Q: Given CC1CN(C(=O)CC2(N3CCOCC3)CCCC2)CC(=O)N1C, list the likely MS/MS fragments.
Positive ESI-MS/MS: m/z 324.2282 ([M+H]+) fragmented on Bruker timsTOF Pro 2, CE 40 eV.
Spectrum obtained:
(237.161; 4)
(180.139; 4)
(154.123; 100)
(129.103; 27)
(127.087; 24)
(109.065; 3)
(101.108; 3)
(88.076; 10)
(81.070; 4)
CCS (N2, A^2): 180.1
